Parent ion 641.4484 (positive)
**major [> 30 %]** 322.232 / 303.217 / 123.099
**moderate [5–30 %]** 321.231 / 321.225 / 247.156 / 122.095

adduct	[2M+H]+
formula	C17H28N4O2
smiles	n1oc(C2CCCCC2)nc1CN1CCCN(C(=O)CC)CC1
instrument	Bruker timsTOF Pro 2
collision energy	60 eV
ccs	251.7
